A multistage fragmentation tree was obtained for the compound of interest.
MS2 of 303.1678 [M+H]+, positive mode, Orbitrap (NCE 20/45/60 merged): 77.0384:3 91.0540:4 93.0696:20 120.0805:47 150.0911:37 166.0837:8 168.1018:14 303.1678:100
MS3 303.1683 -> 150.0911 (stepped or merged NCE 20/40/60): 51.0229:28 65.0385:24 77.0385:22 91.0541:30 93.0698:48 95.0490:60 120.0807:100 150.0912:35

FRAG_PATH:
C15H22F3N2O+ -(C6H10F3N)-> C9H12NO+
formula	C15H21F3N2O
smiles	COc1c(C)cnc(CN2CCC(C(F)(F)F)CC2)c1C
name	4-methoxy-3,5-dimethyl-2-{[4-(trifluoromethyl)piperidin-1-yl]methyl}pyridine
